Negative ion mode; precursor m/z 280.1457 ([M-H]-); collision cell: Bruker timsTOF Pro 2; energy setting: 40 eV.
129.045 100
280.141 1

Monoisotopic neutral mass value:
281.1528
Molecular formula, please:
C17H19N3O
Q: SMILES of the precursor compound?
O=C(NC1CC12CCCCC2)c1ccnc2ccncc12
Which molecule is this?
N-{spiro[2.5]octan-1-yl}-1,6-naphthyridine-4-carboxamide
